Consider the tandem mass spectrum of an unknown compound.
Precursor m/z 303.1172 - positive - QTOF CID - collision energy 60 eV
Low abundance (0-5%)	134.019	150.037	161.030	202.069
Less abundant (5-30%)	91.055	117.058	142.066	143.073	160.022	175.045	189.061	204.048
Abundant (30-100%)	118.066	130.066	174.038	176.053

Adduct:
[M+H]+
Which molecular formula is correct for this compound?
C16H18N2O2S
Write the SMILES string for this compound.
c1(C(=O)N2CCOCC2C)ccc(-c2ccncc2C)s1
